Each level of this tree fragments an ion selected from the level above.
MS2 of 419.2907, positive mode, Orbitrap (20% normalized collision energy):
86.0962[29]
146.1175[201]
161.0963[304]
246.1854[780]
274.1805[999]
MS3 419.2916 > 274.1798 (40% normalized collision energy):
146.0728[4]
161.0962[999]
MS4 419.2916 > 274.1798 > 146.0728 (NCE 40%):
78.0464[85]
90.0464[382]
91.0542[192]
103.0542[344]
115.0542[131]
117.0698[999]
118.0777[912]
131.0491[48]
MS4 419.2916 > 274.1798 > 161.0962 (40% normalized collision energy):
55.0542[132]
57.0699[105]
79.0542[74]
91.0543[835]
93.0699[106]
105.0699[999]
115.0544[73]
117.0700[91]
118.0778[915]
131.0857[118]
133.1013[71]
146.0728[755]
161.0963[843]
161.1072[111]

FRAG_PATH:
C24H39N2O4+ -(C7H15NO2)-> C17H24NO2+ -(C7H14NO)-> C10H10O+
C24H39N2O4+ -(C7H15NO2)-> C17H24NO2+ -(C6H11NO)-> C11H13O+
adduct	[M+H]+
formula	C24H38N2O4
smiles	COC(=O)C(CC(C)C)NC(=O)C(CC(C)C)NC(=O)c1ccc(C(C)(C)C)cc1
